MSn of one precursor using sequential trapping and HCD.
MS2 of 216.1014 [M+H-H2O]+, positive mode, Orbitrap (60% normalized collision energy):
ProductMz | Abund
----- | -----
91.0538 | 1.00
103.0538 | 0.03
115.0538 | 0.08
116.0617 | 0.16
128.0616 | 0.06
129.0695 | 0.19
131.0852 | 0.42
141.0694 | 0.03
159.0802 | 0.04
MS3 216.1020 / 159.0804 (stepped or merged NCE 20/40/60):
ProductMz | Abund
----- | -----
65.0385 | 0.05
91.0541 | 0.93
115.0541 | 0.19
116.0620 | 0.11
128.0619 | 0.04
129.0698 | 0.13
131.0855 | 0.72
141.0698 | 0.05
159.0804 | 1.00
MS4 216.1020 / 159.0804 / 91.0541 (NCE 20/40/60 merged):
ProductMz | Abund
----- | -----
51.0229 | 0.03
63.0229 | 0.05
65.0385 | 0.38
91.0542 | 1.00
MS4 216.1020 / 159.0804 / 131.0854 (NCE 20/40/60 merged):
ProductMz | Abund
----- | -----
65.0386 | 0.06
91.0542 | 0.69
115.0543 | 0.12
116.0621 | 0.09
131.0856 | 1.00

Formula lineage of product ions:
C13H14NO2+, minus C2H3NO gives C11H11O+, minus C4H4O gives C7H7+
C13H14NO2+, minus C2H3NO gives C11H11O+, minus CO gives C10H11+
Formula	C13H15NO3
Smiles	CN1CCC(Cc2ccccc2)(C(=O)O)C1=O
